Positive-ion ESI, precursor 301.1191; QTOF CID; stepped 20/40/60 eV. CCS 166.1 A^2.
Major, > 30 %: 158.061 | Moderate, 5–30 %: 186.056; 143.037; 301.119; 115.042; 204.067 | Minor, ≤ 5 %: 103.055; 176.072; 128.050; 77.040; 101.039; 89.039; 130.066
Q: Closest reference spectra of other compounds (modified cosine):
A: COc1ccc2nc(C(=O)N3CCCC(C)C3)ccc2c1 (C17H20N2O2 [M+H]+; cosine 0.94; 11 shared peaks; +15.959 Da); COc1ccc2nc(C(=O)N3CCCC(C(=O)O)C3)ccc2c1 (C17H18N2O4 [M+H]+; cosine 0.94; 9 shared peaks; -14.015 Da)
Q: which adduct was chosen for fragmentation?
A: [M+H]+
Q: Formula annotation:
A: C16H16N2O4
Q: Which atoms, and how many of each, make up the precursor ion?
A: C16H17N2O4+
Q: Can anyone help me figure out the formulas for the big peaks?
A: 186.056 C11H8NO2+; 158.061 C10H8NO+; 143.037 C9H5NO+; 115.042 C8H5N+
Q: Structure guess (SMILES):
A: COc1ccc2nc(C(=O)N(CC(=O)O)C3CC3)ccc2c1
